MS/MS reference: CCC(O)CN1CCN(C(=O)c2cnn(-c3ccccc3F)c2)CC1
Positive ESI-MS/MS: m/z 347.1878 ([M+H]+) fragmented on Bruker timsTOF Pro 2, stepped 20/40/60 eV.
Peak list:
s [over 30%] | 189.047 [C10H6FN2O+], 347.188 [C18H24FN4O2+]
m [5 to 30%] | 134.040, 141.139 [C8H17N2+], 122.040
w [up to 5%] | 161.051 [C9H6FN2+], 232.089 [C12H11FN3O+], 162.035, 304.146 [C16H19FN3O2+], 141.045 [C9H5N2+], 133.045, 95.029 [C6H4F+], 107.029, 258.105 [C14H13FN3O+], 147.036, 114.034, 118.029
CCS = 191.5
